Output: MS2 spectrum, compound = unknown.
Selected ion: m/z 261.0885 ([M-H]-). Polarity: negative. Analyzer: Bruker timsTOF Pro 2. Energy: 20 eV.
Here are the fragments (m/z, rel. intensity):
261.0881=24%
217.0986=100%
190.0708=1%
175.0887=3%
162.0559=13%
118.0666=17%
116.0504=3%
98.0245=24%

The [M-H]- assignment implies a neutral mass of 261.0885 + 1.0073 = 262.0958 Da.
Candidate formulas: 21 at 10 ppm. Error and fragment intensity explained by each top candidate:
C13H14N2O4 +1.6 ppm, 99%
C10H15FN2O5 -2.8 ppm, 90%
C8H15ClN6O2 +4.9 ppm, 97%
C7H15N6O3P +5.5 ppm, 99%
Rather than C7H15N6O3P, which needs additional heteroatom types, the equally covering C13H14N2O4 is selected (+1.6 ppm, RDBE 8).
The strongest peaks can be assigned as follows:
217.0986 C12H13N2O2-, loss of carbon dioxide (CO2)
175.0887 C10H11N2O-, loss of C3H2O3
162.0559 C9H8NO2-, loss of C4H5NO2
118.0666 C8H8N-, loss of C5H5NO4
98.0245 C4H4NO2-, loss of C9H9NO2
Bond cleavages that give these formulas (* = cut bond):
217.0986 *c1ccc2c(c1)CCN2C(=O)CNC(C)=O
175.0887 *NCC(=O)N1CCc2cc(*)ccc21
162.0559 *N1CCc2cc(C(=O)O)ccc21
118.0666 *c1ccc2c(c1)CCN2*
All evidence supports C13H14N2O4 with the connectivity CC(=O)NCC(=O)N1CCc2cc(C(=O)O)ccc21.
